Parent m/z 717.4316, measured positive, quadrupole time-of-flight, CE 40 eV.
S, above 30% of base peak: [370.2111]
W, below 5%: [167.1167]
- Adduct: [2M+Na]+
- Monoisotopic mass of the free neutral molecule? 347.2209
- Empirical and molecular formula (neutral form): C19H29N3O3
- Structure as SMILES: O=C(C)NCCN(C(=O)NC1CC(c2cccc(OC)c2)C1)C(C)C
- Name: N-{2-[(propan-2-yl)({[(1r,3r)-3-(3-methoxyphenyl)cyclobutyl]carbamoyl})amino]ethyl}acetamide
